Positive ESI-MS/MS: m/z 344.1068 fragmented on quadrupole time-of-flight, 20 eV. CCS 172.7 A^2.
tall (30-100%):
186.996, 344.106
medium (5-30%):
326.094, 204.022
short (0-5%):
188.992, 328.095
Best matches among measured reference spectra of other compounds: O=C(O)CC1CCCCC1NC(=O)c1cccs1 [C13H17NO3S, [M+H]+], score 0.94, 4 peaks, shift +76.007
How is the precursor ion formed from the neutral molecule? [M+H]+
Possible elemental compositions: C17H17N3O3S (+1.3 ppm), C9H18F5N3O3S (+1.8 ppm), C16H19ClFNO4 (+2.5 ppm), C11H18N7O2PS (+4.4 ppm), C17H17F4NS (-6.6 ppm); 77 CHNOPSFCl formulas within 10 ppm
Which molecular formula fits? C16H19ClFNO4
What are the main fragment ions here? 326.094 C16H18ClFNO3+, 204.022 C11H7ClNO+, 186.996 C8H5ClFO2+
Which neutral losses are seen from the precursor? H2O (water) to 326.094
Predicted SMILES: C1C(O)C2(CCOCC2)C1NC(=O)c1c(F)cc(OC)cc1Cl
